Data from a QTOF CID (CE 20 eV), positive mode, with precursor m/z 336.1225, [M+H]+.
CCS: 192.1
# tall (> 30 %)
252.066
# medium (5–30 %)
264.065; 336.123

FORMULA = C15H18ClN5O2
PRECURSOR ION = C15H19ClN5O2+
SMILES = Nc1ncnc(NCc2ccnc(OC3CCOCC3)c2)c1Cl
